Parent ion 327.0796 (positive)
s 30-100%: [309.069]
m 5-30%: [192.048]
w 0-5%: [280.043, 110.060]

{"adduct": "[M+H]+", "formula": "C17H14N2O3S", "fragments": "309.069 C17H13N2O2S+; 192.048 C10H10NOS+", "smiles": "OC(CNc1nc2ccccc2o1)c1ccc(-c2ccco2)s1", "instrument": "Orbitrap ID-X", "collision_energy": "NCE 15%"}
